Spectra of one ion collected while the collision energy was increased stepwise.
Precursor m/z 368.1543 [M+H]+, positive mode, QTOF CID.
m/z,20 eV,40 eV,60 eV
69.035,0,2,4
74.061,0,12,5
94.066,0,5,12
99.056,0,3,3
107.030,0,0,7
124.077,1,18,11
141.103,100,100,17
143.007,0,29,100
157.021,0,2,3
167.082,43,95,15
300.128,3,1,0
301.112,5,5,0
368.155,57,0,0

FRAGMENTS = 167.082 C8H11N2O2+; 141.103 C7H13N2O+
FORMULA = C18H23ClFN3O2
SMILES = CC(C)(CNC(=O)N1CC(NC(=O)C2CC2)C1)c1cccc(Cl)c1F
